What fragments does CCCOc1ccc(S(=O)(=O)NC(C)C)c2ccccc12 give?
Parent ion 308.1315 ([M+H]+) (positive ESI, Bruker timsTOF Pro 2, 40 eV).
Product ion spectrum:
big peaks	143.0498 159.0448
mid-size peaks	115.0545 131.0498 185.0970
small peaks	103.0541 144.0575
